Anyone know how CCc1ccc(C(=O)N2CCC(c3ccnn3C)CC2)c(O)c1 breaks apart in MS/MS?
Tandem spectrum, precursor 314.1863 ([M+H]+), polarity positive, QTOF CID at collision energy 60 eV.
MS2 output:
77.0392 , 73; 84.0814 , 40; 91.0547 , 48; 103.0547 , 36; 106.0414 , 10; 134.0365 , 18; 149.0601 , 100; 166.1343 , 28
Collision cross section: 182.8
